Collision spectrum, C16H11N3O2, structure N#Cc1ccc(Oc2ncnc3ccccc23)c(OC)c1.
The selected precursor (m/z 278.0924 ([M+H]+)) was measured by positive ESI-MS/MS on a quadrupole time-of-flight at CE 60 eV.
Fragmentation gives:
5–30 %: m/z 91.041 [C6H5N+]	65.039
> 30 %: m/z 130.051 [C8H6N2+]	119.037 [C7H5NO+]	103.042 [C7H5N+]	102.034 [C7H4N+]	92.050 [C6H6N+]	92.026
CCS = 167.9
